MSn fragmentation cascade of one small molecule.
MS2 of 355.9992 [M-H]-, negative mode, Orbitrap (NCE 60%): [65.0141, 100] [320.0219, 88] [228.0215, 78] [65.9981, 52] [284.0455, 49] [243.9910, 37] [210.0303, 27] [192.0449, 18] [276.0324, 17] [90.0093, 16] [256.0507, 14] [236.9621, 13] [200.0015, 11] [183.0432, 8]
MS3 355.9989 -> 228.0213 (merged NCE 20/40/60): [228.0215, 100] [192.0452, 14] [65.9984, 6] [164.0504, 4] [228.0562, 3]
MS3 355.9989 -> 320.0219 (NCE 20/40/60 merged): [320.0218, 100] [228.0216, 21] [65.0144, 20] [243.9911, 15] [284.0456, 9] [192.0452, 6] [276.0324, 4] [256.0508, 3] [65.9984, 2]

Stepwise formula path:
C17H8Cl2N3O2- -(ClH)-> C17H7ClN3O2-
{"formula": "C17H9Cl2N3O2", "smiles": "N#CC(=C(O)c1ccc(Cl)cc1Cl)c1nc2ccccc2c(=O)[nH]1", "name": "Ciliobrevin A"}
